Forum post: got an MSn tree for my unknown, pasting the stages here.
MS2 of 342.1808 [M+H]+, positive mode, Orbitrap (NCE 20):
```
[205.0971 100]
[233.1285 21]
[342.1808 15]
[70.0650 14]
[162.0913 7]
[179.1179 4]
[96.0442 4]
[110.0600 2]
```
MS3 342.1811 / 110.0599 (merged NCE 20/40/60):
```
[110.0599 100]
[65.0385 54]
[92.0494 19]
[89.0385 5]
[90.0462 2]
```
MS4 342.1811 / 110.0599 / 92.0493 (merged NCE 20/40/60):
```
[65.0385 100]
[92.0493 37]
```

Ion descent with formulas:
C19H24N3O3+, minus C13H16N2O2 gives C6H8NO+, minus H2O gives C6H6N+
1. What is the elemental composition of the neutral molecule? C19H23N3O3
2. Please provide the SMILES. CCOc1ccccc1NC(=O)N1CCC(Oc2ccc(C)cn2)C1
